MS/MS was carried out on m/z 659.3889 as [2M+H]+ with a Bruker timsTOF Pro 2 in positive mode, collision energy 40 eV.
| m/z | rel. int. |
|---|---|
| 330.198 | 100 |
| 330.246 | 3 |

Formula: C19H24FN3O
Precursor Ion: C38H49F2N6O2+
Fragments: 330.198 C19H25FN3O+
Groups: amide, benzene ring, pyrrolidine, pyrazole, aryl fluoride
Smiles: Cc1n[nH]c(C)c1C(C)C(=O)N1CC(c2ccc(F)cc2)CC1C
